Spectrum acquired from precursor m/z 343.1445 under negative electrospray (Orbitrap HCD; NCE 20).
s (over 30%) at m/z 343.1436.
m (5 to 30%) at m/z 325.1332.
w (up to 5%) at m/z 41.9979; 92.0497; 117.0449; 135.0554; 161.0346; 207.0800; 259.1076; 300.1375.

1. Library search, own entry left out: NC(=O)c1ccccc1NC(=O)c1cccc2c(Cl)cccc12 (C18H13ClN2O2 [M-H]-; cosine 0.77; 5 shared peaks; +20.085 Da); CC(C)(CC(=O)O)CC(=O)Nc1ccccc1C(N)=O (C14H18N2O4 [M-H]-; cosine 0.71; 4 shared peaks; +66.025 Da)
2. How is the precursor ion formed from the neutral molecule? [M-H]-
3. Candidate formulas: C12H18F2N8O2 (-0.9 ppm), C22H20N2O2 (-2.0 ppm), C16H31Cl2FS (+3.0 ppm); 32 CHNOPSFCl formulas within 5 ppm
4. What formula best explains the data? C22H20N2O2
5. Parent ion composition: C22H19N2O2-
6. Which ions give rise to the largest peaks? 325.1332 C22H17N2O-, 135.0554 C7H7N2O-
7. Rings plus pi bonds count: 14
8. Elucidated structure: NC(=O)c1ccccc1NC(=O)c1ccccc1CCc1ccccc1
